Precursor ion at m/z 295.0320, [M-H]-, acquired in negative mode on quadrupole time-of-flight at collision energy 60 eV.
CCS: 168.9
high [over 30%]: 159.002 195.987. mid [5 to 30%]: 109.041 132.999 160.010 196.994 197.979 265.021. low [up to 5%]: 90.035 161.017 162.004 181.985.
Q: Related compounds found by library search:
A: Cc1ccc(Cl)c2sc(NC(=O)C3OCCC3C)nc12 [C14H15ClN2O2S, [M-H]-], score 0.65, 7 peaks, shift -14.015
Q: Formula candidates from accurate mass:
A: C13H13ClN2O2S (+2.2 ppm), C11H9F5N2S (-4.7 ppm), C9H11F3N4S2 (+5.2 ppm), C14H11F2O3P (-7.1 ppm), C9H17N2O3PS2 (-8.6 ppm); 72 CHNOPSFCl formulas within 10 ppm
Q: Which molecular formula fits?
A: C13H13ClN2O2S
Q: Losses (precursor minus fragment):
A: CH2O (formaldehyde) to 265.021
Q: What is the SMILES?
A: Cc1ccc(Cl)c2sc(NC(=O)C3(C)COC3)nc12
